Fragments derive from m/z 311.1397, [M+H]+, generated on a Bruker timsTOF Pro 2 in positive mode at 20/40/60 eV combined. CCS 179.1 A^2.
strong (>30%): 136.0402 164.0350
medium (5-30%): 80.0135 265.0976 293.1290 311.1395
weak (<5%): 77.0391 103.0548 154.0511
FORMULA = C18H18N2O3
SMILES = O=C(Nc1ccc(C2CCC2)cc1)c1ccc2c(n1)OCCO2
